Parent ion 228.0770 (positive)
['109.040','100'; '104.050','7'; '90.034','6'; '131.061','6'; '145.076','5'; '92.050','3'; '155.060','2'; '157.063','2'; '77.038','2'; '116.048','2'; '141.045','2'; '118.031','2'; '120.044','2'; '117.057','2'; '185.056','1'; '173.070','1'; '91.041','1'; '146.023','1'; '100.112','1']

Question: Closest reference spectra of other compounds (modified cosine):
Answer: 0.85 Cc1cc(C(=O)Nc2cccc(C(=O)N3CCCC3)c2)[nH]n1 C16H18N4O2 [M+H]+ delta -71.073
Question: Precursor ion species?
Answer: [M+H-CH3OH]+
Question: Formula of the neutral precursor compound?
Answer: C13H13N3O3
Question: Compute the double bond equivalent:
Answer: 9
Question: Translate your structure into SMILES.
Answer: COC(=O)c1cccc(NC(=O)c2cc(C)n[nH]2)c1
Question: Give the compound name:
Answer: methyl 3-(3-methyl-1H-pyrazole-5-amido)benzoate
Question: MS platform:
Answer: Bruker timsTOF Pro 2
Question: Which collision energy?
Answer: 40 eV
Question: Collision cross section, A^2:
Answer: 149.0
